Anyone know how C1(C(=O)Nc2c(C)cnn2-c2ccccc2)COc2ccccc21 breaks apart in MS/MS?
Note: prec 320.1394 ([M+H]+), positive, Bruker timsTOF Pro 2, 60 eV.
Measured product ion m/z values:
**intense, >30%** 91.0547 130.0657
**moderate, 5-30%** 77.0395 103.0546 119.0498 119.0613 120.0812 128.0501 132.0688
**faint, <5%** 104.0519 106.0655 117.0577 118.0651 140.0504 142.0532 145.0766 147.0918 157.0758 159.0816 174.1031
